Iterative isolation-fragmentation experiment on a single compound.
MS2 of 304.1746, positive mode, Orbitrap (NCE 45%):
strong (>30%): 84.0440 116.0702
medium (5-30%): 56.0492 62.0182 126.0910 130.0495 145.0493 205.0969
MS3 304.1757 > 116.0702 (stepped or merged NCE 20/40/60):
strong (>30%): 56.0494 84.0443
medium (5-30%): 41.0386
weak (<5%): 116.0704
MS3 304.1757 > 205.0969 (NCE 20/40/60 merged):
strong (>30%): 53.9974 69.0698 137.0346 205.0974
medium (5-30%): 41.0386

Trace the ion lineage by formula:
C14H26NO6+ -(C9H16O4)-> C5H10NO2+
Question: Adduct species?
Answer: [M+H]+
Question: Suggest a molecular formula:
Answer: C14H25NO6
Question: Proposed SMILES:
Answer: COC(=O)CCC(NC(=O)OC(C)C)C(=O)OC(C)(C)C
